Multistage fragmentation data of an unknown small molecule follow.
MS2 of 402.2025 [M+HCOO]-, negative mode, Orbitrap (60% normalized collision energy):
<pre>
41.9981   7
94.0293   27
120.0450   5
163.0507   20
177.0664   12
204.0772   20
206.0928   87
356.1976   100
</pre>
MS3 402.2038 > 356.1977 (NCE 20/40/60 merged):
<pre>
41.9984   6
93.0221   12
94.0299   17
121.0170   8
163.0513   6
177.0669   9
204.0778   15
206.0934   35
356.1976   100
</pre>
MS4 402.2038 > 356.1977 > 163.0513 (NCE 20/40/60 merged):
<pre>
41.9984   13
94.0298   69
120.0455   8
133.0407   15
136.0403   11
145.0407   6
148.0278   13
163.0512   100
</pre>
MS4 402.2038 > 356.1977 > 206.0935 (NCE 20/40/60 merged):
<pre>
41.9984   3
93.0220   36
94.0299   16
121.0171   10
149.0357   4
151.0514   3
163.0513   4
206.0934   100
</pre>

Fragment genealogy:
C21H28N3O5- -(CH2O2)-> C20H26N3O3- -(C12H19NO)-> C8H7N2O2-
C21H28N3O5- -(CH2O2)-> C20H26N3O3- -(C10H14O)-> C10H12N3O2-
Suggest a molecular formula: C20H27N3O3
Proposed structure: O=C(c1ccc(=O)[nH]c1)N1CCN(C(=O)C2CC2C2CCCCC2)CC1
